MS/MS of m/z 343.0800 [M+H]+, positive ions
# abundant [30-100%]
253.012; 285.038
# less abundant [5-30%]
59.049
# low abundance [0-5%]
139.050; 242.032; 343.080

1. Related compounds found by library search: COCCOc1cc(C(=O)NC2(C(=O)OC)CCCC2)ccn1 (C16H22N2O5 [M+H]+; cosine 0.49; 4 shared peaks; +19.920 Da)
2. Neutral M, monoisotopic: 342.0731
3. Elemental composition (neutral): C13H15ClN4O5
4. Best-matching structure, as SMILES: O(C)CCOc1cnn(-c2nc(OC)cc(OC)n2)c(=O)c1Cl
5. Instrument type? Orbitrap ID-X
6. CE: NCE 30
